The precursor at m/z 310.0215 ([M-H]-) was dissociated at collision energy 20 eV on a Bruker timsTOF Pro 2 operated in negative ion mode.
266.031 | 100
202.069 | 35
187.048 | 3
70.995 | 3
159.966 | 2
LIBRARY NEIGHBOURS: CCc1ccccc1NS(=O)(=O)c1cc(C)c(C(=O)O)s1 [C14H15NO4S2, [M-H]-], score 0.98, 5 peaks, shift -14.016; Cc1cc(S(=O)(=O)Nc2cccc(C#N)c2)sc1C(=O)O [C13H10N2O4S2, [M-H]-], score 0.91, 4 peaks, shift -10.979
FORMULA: C13H13NO4S2
FRAGMENTS: 266.031 C12H12NO2S2-
SMILES: Cc1ccccc1NS(=O)(=O)c1cc(C)c(C(=O)O)s1
